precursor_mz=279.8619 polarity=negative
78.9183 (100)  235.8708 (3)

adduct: [M-H]-
neutral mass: 280.8687
formula: C6H5Br2NO2
class: Pyrroles
np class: Alkaloids; Histidine alkaloids
smiles: Cn1c(C(=O)O)cc(Br)c1Br
name: 4,5-dibromo-1-methyl-1H-pyrrole-2-carboxylic acid
instrument: Orbitrap ID-X
collision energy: NCE 60%
